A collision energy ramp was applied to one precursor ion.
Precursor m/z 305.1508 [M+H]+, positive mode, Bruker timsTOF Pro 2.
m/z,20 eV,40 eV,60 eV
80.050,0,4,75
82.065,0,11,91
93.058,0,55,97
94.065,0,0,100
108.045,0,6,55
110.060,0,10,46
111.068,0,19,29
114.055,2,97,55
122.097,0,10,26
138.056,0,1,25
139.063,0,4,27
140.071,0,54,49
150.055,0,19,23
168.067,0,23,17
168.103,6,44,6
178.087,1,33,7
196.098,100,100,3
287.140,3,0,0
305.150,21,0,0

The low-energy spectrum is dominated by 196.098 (C10H14NO3+), the high-energy spectrum by 94.065 (C6H8N+).
Q: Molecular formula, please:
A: C16H20N2O4
Q: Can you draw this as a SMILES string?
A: O=C(Nc1ccccc1O)C1CCN(C2CCOC2=O)CC1
